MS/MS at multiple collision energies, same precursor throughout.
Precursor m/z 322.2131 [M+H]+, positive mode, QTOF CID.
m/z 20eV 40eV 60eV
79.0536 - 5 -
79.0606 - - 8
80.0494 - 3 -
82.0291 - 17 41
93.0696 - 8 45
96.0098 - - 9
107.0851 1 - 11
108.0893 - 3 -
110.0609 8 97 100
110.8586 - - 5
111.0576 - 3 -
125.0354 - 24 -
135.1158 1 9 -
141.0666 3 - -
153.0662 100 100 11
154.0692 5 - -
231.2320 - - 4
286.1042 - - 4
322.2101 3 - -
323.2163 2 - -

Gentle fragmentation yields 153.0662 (C7H9N2O2+) as the main ion, while stronger fragmentation makes 110.0609 (C6H8NO+) the main ion.
1. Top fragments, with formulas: 153.0662 C7H9N2O2+; 125.0354 C5H5N2O2+; 110.0609 C6H8NO+; 107.0851 C8H11+; 93.0696 C7H9+; 82.0291 C4H4NO+
2. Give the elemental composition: C17H27N3O3
3. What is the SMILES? CCn1cc(CNC(=O)CCCC2CCCCC2)c(=O)[nH]c1=O
